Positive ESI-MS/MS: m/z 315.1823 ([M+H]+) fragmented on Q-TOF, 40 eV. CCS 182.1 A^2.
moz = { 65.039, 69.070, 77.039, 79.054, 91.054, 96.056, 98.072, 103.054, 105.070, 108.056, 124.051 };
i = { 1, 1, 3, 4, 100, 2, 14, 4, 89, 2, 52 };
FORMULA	C17H22N4O2
PRECURSOR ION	C17H23N4O2+
FRAGMENTS	124.051 C5H6N3O+; 105.070 C8H9+; 103.054 C8H7+; 98.072 C4H8N3+; 79.054 C6H7+
SMILES	CC(NC(=O)C(=O)Nc1ccn(C)n1)C(C)(C)c1ccccc1
